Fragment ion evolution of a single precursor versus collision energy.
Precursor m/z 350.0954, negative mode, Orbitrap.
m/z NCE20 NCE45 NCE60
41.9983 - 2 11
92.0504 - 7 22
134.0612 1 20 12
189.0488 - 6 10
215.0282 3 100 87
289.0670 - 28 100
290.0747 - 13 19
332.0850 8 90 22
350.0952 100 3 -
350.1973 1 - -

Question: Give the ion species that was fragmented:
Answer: [M-H]-
Question: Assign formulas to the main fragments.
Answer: 332.0850 C19H14N3OS-, 290.0747 C17H12N3S-, 215.0282 C11H7N2OS-, 189.0488 C10H9N2S-, 134.0612 C8H8NO-, 92.0504 C6H6N-, 41.9983 CNO-
Question: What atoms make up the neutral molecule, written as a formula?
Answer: C19H17N3O2S
Question: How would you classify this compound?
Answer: Anilides
Question: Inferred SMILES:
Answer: CC(=O)Nc1ccc(C(=O)Nc2cc(-c3cccs3)ccc2N)cc1
